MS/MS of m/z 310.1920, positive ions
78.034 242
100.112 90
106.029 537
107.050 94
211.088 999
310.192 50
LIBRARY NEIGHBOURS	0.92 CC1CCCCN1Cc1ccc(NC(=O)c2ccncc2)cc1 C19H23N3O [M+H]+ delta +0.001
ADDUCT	[M+H]+
NEUTRAL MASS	309.1841
CANDIDATE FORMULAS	C11H25ClFN7 (+1.0 ppm), C19H23N3O (+2.0 ppm), C13H25F2N3O3 (-5.4 ppm); 16 CHNOPSFCl formulas within 10 ppm
FORMULA	C19H23N3O
RDBE	10
SMILES	CC1CCCCN1Cc1ccc(NC(=O)c2cccnc2)cc1
INSTRUMENT	Bruker timsTOF Pro 2
COLLISION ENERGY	20/40/60 eV combined
CCS	185.1
